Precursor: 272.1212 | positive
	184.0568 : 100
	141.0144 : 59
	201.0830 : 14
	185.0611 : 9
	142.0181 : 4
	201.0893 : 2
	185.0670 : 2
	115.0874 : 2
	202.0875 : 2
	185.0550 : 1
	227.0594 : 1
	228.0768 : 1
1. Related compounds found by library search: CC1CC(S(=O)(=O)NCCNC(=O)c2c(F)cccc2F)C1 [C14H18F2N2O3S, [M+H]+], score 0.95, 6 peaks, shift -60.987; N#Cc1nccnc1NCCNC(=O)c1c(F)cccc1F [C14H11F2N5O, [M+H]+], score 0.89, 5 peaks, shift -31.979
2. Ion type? [M+H]+
3. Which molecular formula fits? C12H15F2N3O2
4. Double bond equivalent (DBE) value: 6
5. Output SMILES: CCNC(=O)NCCNC(=O)c1ccc(F)cc1F
6. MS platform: Bruker timsTOF Pro 2
7. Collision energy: 20 eV
8. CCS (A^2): 158.5
